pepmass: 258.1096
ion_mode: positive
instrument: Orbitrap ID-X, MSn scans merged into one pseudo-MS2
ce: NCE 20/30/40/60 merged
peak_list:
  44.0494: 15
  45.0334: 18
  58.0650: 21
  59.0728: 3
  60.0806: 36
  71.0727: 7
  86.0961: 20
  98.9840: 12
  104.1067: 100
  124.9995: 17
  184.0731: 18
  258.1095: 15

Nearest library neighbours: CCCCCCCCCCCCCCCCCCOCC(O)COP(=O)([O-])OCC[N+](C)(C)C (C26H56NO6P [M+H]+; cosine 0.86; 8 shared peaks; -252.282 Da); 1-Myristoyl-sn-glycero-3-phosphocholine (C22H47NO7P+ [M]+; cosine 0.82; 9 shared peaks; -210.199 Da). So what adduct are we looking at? [M]+. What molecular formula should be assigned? C8H21NO6P+. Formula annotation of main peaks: 184.0731 C5H15NO4P+, 104.1067 C5H14NO+, 86.0961 C5H12N+, 60.0806 C3H10N+, 58.0650 C3H8N+. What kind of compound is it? Glycerophospholipids / Glycerophosphocholines. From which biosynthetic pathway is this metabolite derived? Fatty acids / Glycerophospholipids. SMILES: C(COP(=O)(O)OCC(O)CO)[N+](C)(C)C. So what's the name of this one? Choline Alfoscerate. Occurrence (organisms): Homo sapiens, Caenorhabditis elegans.
